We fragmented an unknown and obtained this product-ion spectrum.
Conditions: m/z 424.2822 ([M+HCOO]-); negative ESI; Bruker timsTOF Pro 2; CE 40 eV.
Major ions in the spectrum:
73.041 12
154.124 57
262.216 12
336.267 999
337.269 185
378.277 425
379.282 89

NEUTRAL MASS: 379.2835
NEUTRAL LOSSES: CH2O2 (formic acid from the adduct) to 378.277
FORMULA: C21H37N3O3
RDBE: 5
GROUPS: amide
SMILES: CC(=O)NCC(=O)NCC1CCC(CNC(=O)C2CC(C(C)(C)C)C2)CC1
